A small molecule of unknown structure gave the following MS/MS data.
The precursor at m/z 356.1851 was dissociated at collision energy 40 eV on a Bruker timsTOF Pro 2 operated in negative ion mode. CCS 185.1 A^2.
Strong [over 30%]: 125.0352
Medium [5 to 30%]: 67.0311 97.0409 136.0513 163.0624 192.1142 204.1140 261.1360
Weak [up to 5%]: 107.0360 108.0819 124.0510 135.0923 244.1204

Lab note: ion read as [M-H]-, so M = 356.1851 + 1.0073 = 357.1924 Da.
Filtering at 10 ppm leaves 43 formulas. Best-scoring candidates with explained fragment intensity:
C14H24FN7O3 -0.3 ppm, 99%
C17H23N7O2 +2.9 ppm, 100%
C17H31N3OS2 +4.3 ppm, 100%
C16H27N3O6 +6.7 ppm, 100%
C14H24F5N5 -7.9 ppm, 99%
C17H23N7O2 or C16H27N3O6? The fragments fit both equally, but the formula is C17H23N7O2 (+2.9 ppm, RDBE 10).
Product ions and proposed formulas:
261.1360 C13H17N4O2-, loss of C4H5N3
192.1142 C10H14N3O-, loss of C7H8N4O
163.0624 C7H7N4O-, loss of C10H15N3O
125.0352 C5H5N2O2-, loss of C12H17N5
97.0409 C4H5N2O-, loss of C13H17N5O
Substructures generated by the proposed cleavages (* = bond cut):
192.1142 *CN(*)C(=O)c1ccnn1C1CCCC1
97.0409 *C(=O)c1ccnn1*
Structure: CNC(=O)C1Cn2c(C)nnc2CN1C(=O)c1ccnn1C1CCCC1 (C17H23N7O2).
